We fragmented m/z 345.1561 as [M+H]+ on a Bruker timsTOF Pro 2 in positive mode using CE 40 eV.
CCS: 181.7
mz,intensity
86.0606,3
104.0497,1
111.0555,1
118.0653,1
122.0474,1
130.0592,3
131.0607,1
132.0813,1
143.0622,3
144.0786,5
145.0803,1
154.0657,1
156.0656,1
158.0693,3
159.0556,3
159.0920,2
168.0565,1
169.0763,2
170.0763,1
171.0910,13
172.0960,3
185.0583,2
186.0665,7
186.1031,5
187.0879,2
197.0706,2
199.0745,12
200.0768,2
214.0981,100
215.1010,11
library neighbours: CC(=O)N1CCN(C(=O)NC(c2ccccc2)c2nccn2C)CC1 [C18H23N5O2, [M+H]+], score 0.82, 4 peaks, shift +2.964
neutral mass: 344.1485
formula: C17H20N4O4
fragments: 214.0981 C12H12N3O+; 186.1031 C11H12N3+; 186.0665 C10H8N3O+; 171.0910 C11H11N2+; 143.0622 C9H7N2+
smiles: CCc1c(NC(=O)N2CCOC(C(=O)O)C2)cnn1-c1ccccc1
